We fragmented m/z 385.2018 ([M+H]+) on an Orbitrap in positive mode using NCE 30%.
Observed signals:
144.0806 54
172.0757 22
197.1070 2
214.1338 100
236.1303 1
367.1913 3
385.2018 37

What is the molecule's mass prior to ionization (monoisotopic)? 384.1950. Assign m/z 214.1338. C13H16N3+. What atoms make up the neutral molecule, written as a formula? C24H24N4O. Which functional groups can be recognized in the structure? amide, benzene ring, pyridine, indole, piperidine. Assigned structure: Cn1cc(CC(=O)N2CCC(c3ccc4cccnc4n3)CC2)c2ccccc21.
